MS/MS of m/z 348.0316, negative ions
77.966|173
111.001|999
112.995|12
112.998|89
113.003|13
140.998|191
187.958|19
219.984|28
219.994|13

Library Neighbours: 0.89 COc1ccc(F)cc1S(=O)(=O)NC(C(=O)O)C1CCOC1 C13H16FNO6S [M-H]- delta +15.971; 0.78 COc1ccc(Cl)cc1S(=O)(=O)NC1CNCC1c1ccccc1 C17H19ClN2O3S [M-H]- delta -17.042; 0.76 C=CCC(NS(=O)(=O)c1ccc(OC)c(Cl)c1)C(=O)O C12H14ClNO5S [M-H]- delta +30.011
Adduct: [M-H]-
Candidate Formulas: C13H16ClNO6S (+0.5 ppm), C12H5F6N5O (-2.7 ppm), C14H9ClFN5O3 (+3.1 ppm), C15H12FN3O2S2 (+9.7 ppm); 119 CHNOPSFCl formulas within 10 ppm
Formula: C13H16ClNO6S
Fragments: 111.001 C6H4Cl-, 77.966 NO2S-
Groups: carboxylic acid, methoxy, sulfonamide, benzene ring, aryl chloride
Smiles: COc1ccc(Cl)cc1S(=O)(=O)NC(C(=O)O)C1CCOC1
Instrument: Bruker timsTOF Pro 2
Collision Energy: 60 eV
Ccs: 172.7
